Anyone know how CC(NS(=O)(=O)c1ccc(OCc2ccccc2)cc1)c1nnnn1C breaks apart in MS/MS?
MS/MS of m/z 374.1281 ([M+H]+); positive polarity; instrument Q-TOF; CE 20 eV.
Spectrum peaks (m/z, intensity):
91.0541; 100 "C7H7+" | 111.0673; 2 "C4H7N4+" | 175.0972; 27 | 175.1308; 3 | 247.0414; 17 "C13H11O3S+" | 290.0855; 7 "C15H16NO3S+" | 374.1253; 45 "C17H20N5O3S+"
CCS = 265.0
